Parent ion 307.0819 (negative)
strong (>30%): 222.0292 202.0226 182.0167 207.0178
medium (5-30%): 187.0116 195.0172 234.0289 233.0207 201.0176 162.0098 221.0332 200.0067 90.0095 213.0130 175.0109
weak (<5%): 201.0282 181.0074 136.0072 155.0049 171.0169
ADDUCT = [M-H]-
CANDIDATE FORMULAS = C11H20F4OS2 (0.0 ppm), C11H21ClN4S2 (-1.4 ppm), C14H11F3N4O (+2.2 ppm), C9H18F2O9 (-8.8 ppm), C13H13FN4O4 (-9.4 ppm); 58 CHNOPSFCl formulas within 10 ppm
FORMULA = C14H11F3N4O
GROUPS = amide, nitrile, benzene ring, pyridine, aryl fluoride
SMILES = CC(=O)NCCNc1c(C#N)cnc2c(F)c(F)c(F)cc12
INSTRUMENT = Bruker timsTOF Pro 2
COLLISION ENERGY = 60 eV
CCS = 163.9
